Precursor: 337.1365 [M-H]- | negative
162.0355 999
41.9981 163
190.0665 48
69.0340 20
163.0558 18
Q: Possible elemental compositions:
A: C13H24F5O2P (+1.1 ppm), C17H20F2N2O3 (-1.2 ppm), C12H23F5N2OS (-4.0 ppm); 29 CHNOPSFCl formulas within 5 ppm
Q: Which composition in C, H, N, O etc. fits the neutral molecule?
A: C17H20F2N2O3
Q: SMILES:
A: NC(=O)C1(O)CCN(C(=O)C2(c3ccc(F)cc3F)CCC2)CC1
Q: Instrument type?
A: Orbitrap ID-X
Q: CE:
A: NCE 60
